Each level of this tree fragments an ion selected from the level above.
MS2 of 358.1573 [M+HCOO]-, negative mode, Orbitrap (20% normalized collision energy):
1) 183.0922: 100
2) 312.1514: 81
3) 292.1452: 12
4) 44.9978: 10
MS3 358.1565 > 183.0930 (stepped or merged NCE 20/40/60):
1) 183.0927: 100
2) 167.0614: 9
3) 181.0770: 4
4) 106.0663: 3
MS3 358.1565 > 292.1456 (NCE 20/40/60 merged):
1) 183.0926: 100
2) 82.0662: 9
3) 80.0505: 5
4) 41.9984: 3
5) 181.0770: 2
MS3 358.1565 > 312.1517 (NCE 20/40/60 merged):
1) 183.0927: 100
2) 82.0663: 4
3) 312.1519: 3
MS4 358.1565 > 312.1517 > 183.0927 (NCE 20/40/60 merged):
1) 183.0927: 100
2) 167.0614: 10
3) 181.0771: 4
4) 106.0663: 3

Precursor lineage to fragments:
C19H21FN3O3- -(C7H10FNO3)-> C12H11N2-
C19H21FN3O3- -(CH3FO2)-> C18H18N3O-
C19H21FN3O3- -(CH2O2)-> C18H19FN3O- -(C6H8FNO)-> C12H11N2-
Formula: C18H20FN3O
Smiles: Cc1cc(NC(=O)NC2CC(C)(F)C2)ccc1-c1ccncc1
